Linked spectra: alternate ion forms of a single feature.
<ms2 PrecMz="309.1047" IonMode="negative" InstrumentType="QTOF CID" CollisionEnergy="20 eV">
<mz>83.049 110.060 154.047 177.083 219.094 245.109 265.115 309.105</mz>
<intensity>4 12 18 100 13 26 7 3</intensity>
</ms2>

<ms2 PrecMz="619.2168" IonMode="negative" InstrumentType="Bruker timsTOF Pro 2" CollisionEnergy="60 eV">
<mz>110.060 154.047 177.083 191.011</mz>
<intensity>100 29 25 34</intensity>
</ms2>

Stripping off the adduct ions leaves 310.1120 from 309.1047 as [M-H]-; 310.1120 from 619.2168 as [2M-H]-.
Q: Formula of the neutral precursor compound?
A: C15H16F2N2O3
Q: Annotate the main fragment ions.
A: from the [M-H]- precursor, 245.109 C14H14FN2O-; 219.094 C12H12FN2O-; 177.083 C10H10FN2-; 154.047 C8H6F2N-; 110.060 C6H8NO-
Q: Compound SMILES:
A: O=C(O)C1(C(=O)N2CCN(c3cc(F)ccc3F)CC2)CC1
